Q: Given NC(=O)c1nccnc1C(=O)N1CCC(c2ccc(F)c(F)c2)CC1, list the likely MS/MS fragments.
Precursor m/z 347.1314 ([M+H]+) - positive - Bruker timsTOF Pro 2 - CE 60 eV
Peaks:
79.029	94	C4H3N2+
127.036	100	C7H5F2+
133.046	49
141.051	22	C8H7F2+
146.053	14
151.036	19	C9H5F2+
153.051	62	C9H7F2+
162.030	15	C7H4N3O2+
Collision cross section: 180.3
